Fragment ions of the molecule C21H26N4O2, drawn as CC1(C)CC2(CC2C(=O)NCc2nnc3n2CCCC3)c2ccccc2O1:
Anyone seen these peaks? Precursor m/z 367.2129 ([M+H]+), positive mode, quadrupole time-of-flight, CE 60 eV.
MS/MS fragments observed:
| m/z | rel. int. |
|---|---|
| 77.0400 | 51 |
| 103.0554 | 283 |
| 107.0503 | 54 |
| 115.0555 | 54 |
| 124.0880 | 745 |
| 127.0551 | 52 |
| 131.0503 | 455 |
| 136.0877 | 999 |
| 145.0656 | 101 |
| 153.1147 | 248 |
| 158.0731 | 46 |
| 159.0449 | 53 |
| 160.0529 | 106 |
| 173.0605 | 73 |
| 179.0865 | 110 |
| 181.0656 | 49 |
CCS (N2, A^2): 194.5
